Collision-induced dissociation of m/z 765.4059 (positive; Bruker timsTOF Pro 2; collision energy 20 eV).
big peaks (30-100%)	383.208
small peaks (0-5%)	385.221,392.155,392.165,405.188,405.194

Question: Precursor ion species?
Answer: [2M+H]+
Question: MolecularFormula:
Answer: C21H26N4O3
